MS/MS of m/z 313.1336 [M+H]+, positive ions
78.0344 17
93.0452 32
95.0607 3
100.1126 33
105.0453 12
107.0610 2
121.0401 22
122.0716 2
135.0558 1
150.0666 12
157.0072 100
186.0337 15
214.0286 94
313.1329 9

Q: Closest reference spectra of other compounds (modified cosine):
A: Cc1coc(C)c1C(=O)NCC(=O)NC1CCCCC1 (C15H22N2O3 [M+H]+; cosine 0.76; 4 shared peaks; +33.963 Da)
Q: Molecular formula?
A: C13H20N4O3S
Q: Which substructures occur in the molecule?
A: amide; sulfonamide; pyridine; piperidine
Q: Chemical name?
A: 2-{[(3-methylpiperidin-1-yl)sulfonyl]amino}-N-(pyridin-2-yl)acetamide
Q: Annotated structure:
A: CC1CCCN(S(=O)(=O)NCC(=O)Nc2ccccn2)C1
Q: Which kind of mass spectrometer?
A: Bruker timsTOF Pro 2
Q: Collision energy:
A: stepped 20/40/60 eV
Q: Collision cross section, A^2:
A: 173.1
